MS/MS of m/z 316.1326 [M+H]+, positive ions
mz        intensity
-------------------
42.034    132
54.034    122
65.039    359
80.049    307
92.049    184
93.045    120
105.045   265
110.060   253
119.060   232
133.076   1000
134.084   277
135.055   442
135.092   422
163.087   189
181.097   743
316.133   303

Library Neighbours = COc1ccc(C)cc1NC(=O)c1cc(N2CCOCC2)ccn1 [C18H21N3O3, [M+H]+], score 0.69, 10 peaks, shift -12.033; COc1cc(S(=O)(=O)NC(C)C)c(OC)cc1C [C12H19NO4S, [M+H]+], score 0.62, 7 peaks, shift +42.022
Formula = C13H21N3O4S
Precursor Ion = C13H22N3O4S+
Fragments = 181.097 C9H13N2O2+, 135.055 C7H7N2O+, 133.076 C8H9N2+
Rdbe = 5
Smiles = CCCS(=O)(=O)N1CCCC(c2nc(C(=O)O)c(C)[nH]2)C1
Instrument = Orbitrap ID-X, MSn scans merged into one pseudo-MS2
Collision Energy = stepped or merged NCE 20/40/60
